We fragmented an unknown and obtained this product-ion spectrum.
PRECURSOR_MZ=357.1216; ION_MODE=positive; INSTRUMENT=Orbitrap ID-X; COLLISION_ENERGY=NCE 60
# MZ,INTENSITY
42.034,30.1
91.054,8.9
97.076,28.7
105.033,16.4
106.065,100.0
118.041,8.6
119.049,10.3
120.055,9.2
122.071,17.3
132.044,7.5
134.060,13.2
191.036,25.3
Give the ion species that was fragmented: [M+H]+. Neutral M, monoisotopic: 356.1152. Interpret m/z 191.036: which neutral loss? C7H10N4O. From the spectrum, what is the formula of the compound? C17H17ClN6O. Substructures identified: amide; benzene ring; pyrazole; aryl chloride. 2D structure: Cc1nn(C)cc1C=NNC(=O)c1ccc(Cn2cc(Cl)cn2)cc1.
